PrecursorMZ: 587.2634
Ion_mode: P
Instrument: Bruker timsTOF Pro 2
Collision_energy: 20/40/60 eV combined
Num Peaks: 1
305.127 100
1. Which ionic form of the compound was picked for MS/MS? [2M+Na]+
2. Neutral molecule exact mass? 282.1368
3. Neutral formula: C17H18N2O2
4. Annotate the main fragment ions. 305.127 C17H18N2NaO2+
